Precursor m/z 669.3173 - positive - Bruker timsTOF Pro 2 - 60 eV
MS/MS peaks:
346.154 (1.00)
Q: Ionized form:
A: [2M+Na]+
Q: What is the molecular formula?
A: C19H21N3O2
Q: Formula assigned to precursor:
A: C38H42N6NaO4+
